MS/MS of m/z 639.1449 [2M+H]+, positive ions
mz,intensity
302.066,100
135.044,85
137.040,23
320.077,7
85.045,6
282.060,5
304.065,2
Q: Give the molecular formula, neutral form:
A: C13H15F2NO4S
Q: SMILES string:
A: O=C(O)c1cccc(CNS(=O)(=O)CC2CC(F)(F)C2)c1
Q: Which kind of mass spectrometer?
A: Bruker timsTOF Pro 2
Q: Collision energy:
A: stepped 20/40/60 eV
Q: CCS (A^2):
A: 244.8
